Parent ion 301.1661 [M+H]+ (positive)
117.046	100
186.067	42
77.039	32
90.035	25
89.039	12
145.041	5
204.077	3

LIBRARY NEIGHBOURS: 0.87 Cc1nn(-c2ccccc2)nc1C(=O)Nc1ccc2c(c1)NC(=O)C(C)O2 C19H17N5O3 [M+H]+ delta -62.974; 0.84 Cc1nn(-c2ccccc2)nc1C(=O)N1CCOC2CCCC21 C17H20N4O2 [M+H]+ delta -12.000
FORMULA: C16H20N4O2
PRECURSOR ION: C16H21N4O2+
SMILES: COCC1(NC(=O)c2nc(C)n(-c3ccccc3)n2)CCC1
INSTRUMENT: Bruker timsTOF Pro 2
COLLISION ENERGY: 60 eV
CCS: 175.3
